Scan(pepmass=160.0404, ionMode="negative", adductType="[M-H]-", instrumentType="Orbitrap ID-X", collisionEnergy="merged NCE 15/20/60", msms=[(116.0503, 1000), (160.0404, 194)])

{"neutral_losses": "CO2 (carbon dioxide) to 116.0503", "formula": "C9H7NO2", "groups": "carboxylic acid; benzene ring; indole", "smiles": "O=C(O)c1cc2ccccc2[nH]1", "name": "Indole-2-carboxylic acid"}
